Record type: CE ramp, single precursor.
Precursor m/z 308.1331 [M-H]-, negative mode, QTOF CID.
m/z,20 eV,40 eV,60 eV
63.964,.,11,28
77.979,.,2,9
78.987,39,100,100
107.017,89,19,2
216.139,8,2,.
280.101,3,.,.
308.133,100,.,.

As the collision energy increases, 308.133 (C16H22NO3S-) gives way to 78.987 (CH3O2S-) as the dominant ion.
Peak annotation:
107.017 C3H7O2S-; 78.987 CH3O2S-; 63.964 O2S-
Which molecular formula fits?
C16H23NO3S
Q: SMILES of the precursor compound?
N(C(=O)CS(=O)(=O)CC)C(c1ccccc1)C1CCCC1
Name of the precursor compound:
N-[cyclopentyl(phenyl)methyl]-2-(ethanesulfonyl)acetamide
